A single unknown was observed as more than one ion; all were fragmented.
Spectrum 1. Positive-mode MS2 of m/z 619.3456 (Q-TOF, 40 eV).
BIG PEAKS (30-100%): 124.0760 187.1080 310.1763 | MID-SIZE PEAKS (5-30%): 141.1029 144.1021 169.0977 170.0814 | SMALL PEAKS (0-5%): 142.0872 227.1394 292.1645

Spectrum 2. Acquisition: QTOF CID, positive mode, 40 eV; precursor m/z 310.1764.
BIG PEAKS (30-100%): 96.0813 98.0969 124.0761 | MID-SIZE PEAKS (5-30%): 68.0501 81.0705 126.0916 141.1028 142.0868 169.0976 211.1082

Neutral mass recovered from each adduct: 309.1692 from 619.3456 as [2M+H]+, 309.1691 from 310.1764 as [M+H]+.
Q: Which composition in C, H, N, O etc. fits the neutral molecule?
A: C15H23N3O4
Q: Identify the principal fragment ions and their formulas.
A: from the [2M+H]+ precursor, 310.1763 C15H24N3O4+, 187.1080 C8H15N2O3+, 169.0977 C8H13N2O2+, 141.1029 C7H13N2O+, 124.0760 C7H10NO+
Q: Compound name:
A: 1-[(1-cyclopropyl-5-oxopyrrolidin-3-yl)carbamoyl]-5-methylpiperidine-3-carboxylic acid
Q: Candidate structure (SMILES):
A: CC1CC(C(=O)O)CN(C(=O)NC2CC(=O)N(C3CC3)C2)C1
